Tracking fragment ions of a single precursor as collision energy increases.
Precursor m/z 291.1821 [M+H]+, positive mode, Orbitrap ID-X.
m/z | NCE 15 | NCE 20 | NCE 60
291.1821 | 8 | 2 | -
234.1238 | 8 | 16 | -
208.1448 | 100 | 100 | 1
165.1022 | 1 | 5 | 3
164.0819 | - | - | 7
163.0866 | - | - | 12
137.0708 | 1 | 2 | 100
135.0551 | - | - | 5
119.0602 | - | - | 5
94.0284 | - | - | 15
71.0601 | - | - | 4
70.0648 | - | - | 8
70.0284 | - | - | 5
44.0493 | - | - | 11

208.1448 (C11H18N3O+) dominates at low energy and 137.0708 (C7H9N2O+) at high energy.
{"fragments": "234.1238 C12H16N3O2+; 208.1448 C11H18N3O+; 163.0866 C9H11N2O+; 137.0708 C7H9N2O+; 94.0284 C5H4NO+; 44.0493 C2H6N+", "formula": "C15H22N4O2", "smiles": "CCOc1cccc(N2CCN(C(=O)NC3CC3)CC2)n1"}
